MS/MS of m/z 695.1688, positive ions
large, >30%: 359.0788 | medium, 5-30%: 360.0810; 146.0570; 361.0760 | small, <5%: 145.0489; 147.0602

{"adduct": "[2M+Na]+", "neutral_mass": "336.0892", "formula": "C14H16N4O4S", "smiles": "O(C)C(=O)c1cccc(S(=O)(=O)N2CCCn3ncnc32)c1C", "name": "methyl 2-methyl-3-{4H,5H,6H,7H-[1,2,4]triazolo[1,5-a]pyrimidine-4-sulfonyl}benzoate", "instrument": "Bruker timsTOF Pro 2", "collision_energy": "20/40/60 eV combined", "ccs": "251.8"}
